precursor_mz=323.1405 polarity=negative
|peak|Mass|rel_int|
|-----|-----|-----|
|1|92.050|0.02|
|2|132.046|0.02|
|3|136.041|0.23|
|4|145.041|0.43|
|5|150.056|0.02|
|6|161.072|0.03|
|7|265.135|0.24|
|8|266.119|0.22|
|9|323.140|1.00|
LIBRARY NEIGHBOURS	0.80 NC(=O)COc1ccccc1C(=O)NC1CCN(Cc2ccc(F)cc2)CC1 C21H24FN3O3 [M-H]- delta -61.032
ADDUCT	[M-H]-
FORMULA	C19H20N2O3
SMILES	C(N)(=O)COc1ccccc1C(=O)NC1CC(c2ccccc2)C1
INSTRUMENT	Bruker timsTOF Pro 2
COLLISION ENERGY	20 eV
CCS	183.4
